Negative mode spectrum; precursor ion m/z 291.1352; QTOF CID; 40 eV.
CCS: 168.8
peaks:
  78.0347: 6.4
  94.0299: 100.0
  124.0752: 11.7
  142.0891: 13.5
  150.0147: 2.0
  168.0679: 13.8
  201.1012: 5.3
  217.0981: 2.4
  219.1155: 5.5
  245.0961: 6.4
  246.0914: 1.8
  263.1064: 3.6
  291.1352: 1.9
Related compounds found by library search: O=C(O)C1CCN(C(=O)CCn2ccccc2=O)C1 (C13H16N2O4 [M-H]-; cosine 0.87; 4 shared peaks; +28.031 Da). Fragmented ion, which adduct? [M-H]-. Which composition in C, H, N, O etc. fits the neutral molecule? C15H20N2O4. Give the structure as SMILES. O=C(NC1CCC(C(=O)O)CC1)c1ncccc1OCC.
